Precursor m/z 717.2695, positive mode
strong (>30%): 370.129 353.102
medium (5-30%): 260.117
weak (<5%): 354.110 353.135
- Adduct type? [2M+Na]+
- What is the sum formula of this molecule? C16H18FN5O3
- Any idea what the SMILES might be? NC(=O)NC(=O)CN1CCCC(c2nc(-c3ccc(F)cc3)no2)C1
- Instrument: Bruker timsTOF Pro 2
- Which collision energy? 40 eV
- Collision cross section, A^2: 246.9
